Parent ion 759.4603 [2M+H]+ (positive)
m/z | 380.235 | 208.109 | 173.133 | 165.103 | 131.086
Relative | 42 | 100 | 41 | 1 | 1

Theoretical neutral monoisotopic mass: 379.2260
Assigned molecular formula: C23H29N3O2
Which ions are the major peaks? 380.235 C23H30N3O2+; 208.109 C10H14N3O2+; 173.133 C13H17+
SMILES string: CC(C)c1ccc2c(c1)C(NC(=O)c1c[nH]c(C(=O)N3CCCC3)c1)CCC2
MS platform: Bruker timsTOF Pro 2
Collision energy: 40 eV
CCS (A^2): 282.6
